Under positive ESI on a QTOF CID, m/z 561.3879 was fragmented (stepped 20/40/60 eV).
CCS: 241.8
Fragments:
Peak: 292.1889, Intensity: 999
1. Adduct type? [2M+Na]+
2. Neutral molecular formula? C15H27NO3
3. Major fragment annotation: 292.1889 C15H27NNaO3+
